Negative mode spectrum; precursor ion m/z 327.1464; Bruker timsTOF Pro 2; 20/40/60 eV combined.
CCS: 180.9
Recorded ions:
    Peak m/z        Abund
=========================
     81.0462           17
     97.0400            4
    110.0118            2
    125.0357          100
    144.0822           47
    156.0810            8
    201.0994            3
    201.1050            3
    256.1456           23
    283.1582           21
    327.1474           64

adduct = [M-H]-
neutral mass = 328.1535
candidate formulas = C17H20N4O3 (+0.4 ppm), C12H23F3N4OS (-2.4 ppm), C11H25ClN4O5 (+7.1 ppm), C15H19F3N4O (+7.9 ppm); 44 CHNOPSFCl formulas within 10 ppm
formula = C17H20N4O3
neutral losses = CO2 (carbon dioxide) to 283.1582
smiles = Cn1nc(C(=O)O)cc1C(=O)NCCC1CCc2ccccc2N1
